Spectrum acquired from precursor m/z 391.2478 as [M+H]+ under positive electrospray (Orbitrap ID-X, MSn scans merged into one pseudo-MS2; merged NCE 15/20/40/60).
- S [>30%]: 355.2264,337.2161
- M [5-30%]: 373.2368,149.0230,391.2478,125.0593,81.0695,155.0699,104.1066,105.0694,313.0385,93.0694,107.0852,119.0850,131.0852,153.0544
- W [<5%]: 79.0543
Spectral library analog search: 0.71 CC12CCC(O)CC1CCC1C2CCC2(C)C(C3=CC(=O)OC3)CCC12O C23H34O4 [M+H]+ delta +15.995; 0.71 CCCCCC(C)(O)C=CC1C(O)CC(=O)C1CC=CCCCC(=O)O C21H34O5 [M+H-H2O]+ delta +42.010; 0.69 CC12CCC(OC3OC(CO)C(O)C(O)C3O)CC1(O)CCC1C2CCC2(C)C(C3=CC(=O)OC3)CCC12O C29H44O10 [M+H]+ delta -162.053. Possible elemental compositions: C23H34O5 (-0.3 ppm), C17H27FN10 (+0.3 ppm), C18H34F4O4 (+3.1 ppm), C16H31F5N4O (-3.3 ppm); 18 CHNOPSFCl formulas within 5 ppm. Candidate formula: C23H34O5. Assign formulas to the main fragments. 373.2368 C23H33O4+, 355.2264 C23H31O3+, 337.2161 C23H29O2+, 149.0230 C8H5O3+, 125.0593 C7H9O2+. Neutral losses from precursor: H2O (water) to 373.2368; H4O2 (two waters) to 355.2264. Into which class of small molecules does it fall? Steroids and steroid derivatives. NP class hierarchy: Terpenoids / Steroids. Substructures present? lactone; alcohol; steroid-type tetracycle. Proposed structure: CC12CCC(O)CC1(O)CCC1C2CCC2(C)C(C3=CC(=O)OC3)CCC12O. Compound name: Periplogenin. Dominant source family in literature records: Apocynaceae.
